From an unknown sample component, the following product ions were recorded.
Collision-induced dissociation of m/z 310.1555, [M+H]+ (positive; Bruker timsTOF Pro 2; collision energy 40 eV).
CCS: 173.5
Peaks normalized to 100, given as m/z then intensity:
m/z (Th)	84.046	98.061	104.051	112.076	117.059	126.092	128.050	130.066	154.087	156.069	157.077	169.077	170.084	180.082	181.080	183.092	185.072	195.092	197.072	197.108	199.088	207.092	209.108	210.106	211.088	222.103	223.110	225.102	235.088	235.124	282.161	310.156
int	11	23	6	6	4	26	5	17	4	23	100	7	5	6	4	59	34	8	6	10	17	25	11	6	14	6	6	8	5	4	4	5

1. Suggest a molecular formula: C18H19N3O2
2. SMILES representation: c1(-c2cc(C(=O)N3CCCOCC34CC4)cnn2)ccccc1
